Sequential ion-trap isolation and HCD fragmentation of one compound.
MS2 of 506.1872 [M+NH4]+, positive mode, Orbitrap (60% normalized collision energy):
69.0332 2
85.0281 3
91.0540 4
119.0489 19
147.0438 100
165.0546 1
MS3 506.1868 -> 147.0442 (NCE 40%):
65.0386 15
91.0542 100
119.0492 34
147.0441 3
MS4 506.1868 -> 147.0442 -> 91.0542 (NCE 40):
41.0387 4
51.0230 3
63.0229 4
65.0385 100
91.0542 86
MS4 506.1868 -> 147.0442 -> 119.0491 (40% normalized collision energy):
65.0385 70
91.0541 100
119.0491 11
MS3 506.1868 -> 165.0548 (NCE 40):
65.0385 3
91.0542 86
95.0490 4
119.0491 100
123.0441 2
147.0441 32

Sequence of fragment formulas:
C21H32NO13+ -(C12H25NO11)-> C9H7O2+ -(C2O2)-> C7H7+
C21H32NO13+ -(C12H25NO11)-> C9H7O2+ -(CO)-> C8H7O+
C21H32NO13+ -(C12H23NO10)-> C9H9O3+
What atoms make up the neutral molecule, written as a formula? C21H28O13. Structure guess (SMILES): O=C(C=Cc1ccc(O)cc1)OCC1OC(OC2(CO)OC(CO)C(O)C2O)C(O)C(O)C1O.
